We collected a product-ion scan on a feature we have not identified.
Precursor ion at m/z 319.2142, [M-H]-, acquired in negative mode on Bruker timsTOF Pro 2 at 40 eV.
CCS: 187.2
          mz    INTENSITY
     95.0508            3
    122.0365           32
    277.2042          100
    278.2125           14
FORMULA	C17H28N4O2
SMILES	O=C(C)N1CCCCC1C(=O)Nc1cnn(CCC(C)C)c1C
